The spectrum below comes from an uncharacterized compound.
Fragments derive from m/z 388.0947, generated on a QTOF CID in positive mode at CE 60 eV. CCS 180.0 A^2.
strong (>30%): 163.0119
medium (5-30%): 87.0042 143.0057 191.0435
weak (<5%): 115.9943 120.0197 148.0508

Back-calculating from [M+H]+, 388.0947 - 1.0073 yields a neutral mass of 387.0874 Da.
Formula: C16H16F3N3O3S, +2.5 ppm, RDBE 9 (one of 161 candidates at 10 ppm).
Reading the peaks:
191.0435 C7H6F3N2O+, loss of C9H11NO2S
163.0119 C5H2F3N2O+, loss of C11H15NO2S
143.0057 C5HF2N2O+, loss of C11H16FNO2S
Parts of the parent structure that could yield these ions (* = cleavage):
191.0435 *C(=O)c1cnn(CC)c1C(F)(F)F
163.0119 *C(=O)c1cnn(*)c1C(F)(F)F
Here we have 4-[1-ethyl-5-(trifluoromethyl)-1H-pyrazole-4-carbonyl]-2,3,4,5-tetrahydro-1lambda6,4-benzothiazepine-1,1-dione, C16H16F3N3O3S, whose SMILES is CCn1ncc(C(=O)N2CCS(=O)(=O)c3ccccc3C2)c1C(F)(F)F.
